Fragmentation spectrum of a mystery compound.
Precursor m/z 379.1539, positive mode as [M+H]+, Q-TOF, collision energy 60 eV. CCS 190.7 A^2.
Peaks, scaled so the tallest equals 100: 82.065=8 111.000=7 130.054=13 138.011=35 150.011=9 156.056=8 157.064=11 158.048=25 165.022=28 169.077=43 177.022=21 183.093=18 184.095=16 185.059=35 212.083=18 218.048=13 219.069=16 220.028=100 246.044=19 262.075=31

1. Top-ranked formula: C18H23ClN4O3
2. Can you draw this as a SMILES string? CC(C)c1c(NC(=O)N2CC(O)CC2CO)cnn1-c1ccccc1Cl
